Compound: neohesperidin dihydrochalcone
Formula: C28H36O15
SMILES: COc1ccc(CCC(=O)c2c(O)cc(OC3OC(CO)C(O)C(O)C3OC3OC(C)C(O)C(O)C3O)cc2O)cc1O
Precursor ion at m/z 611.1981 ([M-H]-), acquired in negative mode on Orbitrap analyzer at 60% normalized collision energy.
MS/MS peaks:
(57.0344 7)
(125.0242 100)
(151.0035 14)
(152.0112 17)
(166.0269 79)
(167.0347 9)
(202.0631 8)
(204.0422 8)
(219.0655 9)
(244.0730 27)
(288.0627 21)
(303.0860 38)
